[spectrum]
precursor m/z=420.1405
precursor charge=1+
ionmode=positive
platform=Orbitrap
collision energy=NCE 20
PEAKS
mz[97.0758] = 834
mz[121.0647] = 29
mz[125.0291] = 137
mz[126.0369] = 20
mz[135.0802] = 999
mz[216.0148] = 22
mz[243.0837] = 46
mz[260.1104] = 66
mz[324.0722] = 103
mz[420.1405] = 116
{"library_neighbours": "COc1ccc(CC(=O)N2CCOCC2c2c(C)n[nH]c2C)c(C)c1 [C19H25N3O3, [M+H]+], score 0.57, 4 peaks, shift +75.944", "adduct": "[M+H]+", "neutral_mass": "419.1337", "candidate_formulas": "C15H26ClN7OS2 (+0.8 ppm), C20H25N3O3S2 (-1.2 ppm), C20H20ClF2N5O (+1.9 ppm); 85 CHNOPSFCl formulas within 5 ppm", "formula": "C20H25N3O3S2", "fragments": "135.0802 C9H11O+, 125.0291 C6H7NS+, 97.0758 C5H9N2+", "smiles": "COc1ccc(CCS(=O)(=O)NCC(c2ccsc2)n2nc(C)cc2C)cc1"}
